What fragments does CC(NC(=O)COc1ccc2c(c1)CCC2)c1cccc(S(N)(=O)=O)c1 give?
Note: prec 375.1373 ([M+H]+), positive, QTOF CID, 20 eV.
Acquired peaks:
mz <- c(135.081, 147.081, 175.076, 184.043, 186.040, 190.086, 192.103, 204.066, 249.127, 322.090, 330.116, 340.101, 375.136)
intensity <- c(23, 41, 16, 66, 4, 3, 100, 2, 2, 2, 2, 6, 21)
CCS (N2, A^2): 194.7
